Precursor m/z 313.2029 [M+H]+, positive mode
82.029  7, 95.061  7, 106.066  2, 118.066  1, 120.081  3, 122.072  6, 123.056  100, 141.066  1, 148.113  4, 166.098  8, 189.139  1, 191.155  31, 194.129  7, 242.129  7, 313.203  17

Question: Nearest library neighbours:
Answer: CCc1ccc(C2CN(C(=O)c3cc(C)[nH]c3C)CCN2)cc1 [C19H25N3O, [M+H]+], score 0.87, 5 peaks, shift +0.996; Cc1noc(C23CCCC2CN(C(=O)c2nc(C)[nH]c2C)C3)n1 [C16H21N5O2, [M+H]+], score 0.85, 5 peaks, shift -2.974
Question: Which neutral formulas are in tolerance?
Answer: C10H26ClFN8 (+1.0 ppm), C18H24N4O (+2.0 ppm), C17H29ClN2O (-3.9 ppm), C13H30FN2O3P (-7.0 ppm); 20 CHNOPSFCl formulas within 10 ppm
Question: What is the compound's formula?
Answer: C18H24N4O
Question: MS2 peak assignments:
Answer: 191.155 C12H19N2+; 166.098 C8H12N3O+; 123.056 C6H7N2O+; 95.061 C5H7N2+; 82.029 C4H4NO+
Question: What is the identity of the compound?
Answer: 1-(2,5-dimethyl-1H-imidazole-4-carbonyl)-2-ethyl-4-phenylpiperazine
Question: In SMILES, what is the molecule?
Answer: CCC1CN(c2ccccc2)CCN1C(=O)c1nc(C)[nH]c1C
Question: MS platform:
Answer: Bruker timsTOF Pro 2
Question: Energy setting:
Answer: 20/40/60 eV combined
Question: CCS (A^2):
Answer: 174.3
